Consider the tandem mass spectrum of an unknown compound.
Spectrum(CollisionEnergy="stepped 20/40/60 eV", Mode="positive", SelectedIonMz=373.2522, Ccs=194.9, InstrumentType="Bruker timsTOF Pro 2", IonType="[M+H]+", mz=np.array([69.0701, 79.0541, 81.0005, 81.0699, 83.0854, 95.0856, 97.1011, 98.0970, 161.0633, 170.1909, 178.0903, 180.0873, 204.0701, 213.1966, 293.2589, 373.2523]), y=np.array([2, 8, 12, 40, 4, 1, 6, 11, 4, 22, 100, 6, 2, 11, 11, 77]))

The [M+H]+ assignment implies a neutral mass of 373.2522 - 1.0073 = 372.2449 Da.
29 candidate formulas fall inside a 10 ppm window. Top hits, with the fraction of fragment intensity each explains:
C17H30F2N6O 0.0 ppm, 93%
C19H36N2O3S +0.7 ppm, 97%
C20H29FN6 +3.1 ppm, 82%
C17H33FN6S -6.0 ppm, 86%
The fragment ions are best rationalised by C19H36N2O3S (delta +0.7 ppm, RDBE 3).
Major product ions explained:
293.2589 C18H33N2O+, loss of CH4O2S
213.1966 C12H25N2O+, loss of C7H12O2S
178.0903 C7H16NO2S+, loss of C12H21NO
170.1909 C11H24N+, loss of C8H13NO3S
98.0970 C6H12N+, loss of C13H25NO3S
97.1011 C7H13+, loss of C12H24N2O3S
81.0699 C6H9+, loss of C13H28N2O3S
81.0005 CH5O2S+, loss of C18H32N2O
79.0541 C6H7+, loss of C13H30N2O3S
Annotated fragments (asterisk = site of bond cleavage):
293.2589 *C1CCCC(NC(=O)NCCC2CC(C)CC(C)(C)C2)C1
213.1966 *NC(=O)NCCC1CC(C)CC(C)(C)C1
178.0903 *NC1CCCC(S(C)(=O)=O)C1
170.1909 *NCCC1CC(C)CC(C)(C)C1
All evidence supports C19H36N2O3S with the connectivity CC1CC(CCNC(=O)NC2CCCC(S(C)(=O)=O)C2)CC(C)(C)C1.
